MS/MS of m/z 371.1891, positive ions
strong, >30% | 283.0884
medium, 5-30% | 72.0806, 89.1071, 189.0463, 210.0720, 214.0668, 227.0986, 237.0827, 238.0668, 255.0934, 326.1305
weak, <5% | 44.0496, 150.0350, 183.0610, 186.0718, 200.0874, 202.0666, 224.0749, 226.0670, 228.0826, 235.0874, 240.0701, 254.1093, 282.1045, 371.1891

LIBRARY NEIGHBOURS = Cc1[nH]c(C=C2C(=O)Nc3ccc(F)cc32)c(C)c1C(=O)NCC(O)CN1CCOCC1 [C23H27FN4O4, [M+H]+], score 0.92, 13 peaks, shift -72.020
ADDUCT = [M+H]+
CANDIDATE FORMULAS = C14H25F3N4O4 (-2.6 ppm), C12H28ClFN8S (-3.2 ppm), C20H23FN4O2 (+3.6 ppm), C16H28F2O7 (+4.1 ppm); 31 CHNOPSFCl formulas within 5 ppm
FORMULA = C20H23FN4O2
CLASS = Indoles and derivatives / Indolines
SMILES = CCNCCNC(=O)c1c(C)[nH]c(C=C2C(=O)Nc3ccc(F)cc32)c1C
NAME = N-Desethyl Sunitinib
INSTRUMENT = Orbitrap ID-X
COLLISION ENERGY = merged NCE 20/30/60
